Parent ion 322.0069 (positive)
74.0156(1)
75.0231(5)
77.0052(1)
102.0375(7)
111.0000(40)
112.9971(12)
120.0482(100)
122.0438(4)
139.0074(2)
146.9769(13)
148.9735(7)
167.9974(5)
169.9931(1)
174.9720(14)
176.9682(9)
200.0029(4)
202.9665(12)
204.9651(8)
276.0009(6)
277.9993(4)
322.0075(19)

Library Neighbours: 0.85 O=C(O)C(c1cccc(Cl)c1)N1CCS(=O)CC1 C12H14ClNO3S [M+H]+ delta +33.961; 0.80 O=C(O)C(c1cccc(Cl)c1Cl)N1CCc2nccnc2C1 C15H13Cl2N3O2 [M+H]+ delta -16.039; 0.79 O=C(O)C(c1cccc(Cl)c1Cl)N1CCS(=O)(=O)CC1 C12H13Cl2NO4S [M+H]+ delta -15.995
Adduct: [M+H]+
Formula: C12H13Cl2NO3S
Smiles: O=C(O)C(c1ccc(Cl)c(Cl)c1)N1CCS(=O)CC1
Instrument: Bruker timsTOF Pro 2
Collision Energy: 20/40/60 eV combined
Ccs: 171.8
